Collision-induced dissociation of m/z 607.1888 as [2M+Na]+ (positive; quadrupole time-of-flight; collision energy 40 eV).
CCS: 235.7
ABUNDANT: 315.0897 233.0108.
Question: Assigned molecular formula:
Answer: C13H16N4O2S
Question: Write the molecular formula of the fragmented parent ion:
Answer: C26H32N8NaO4S2+
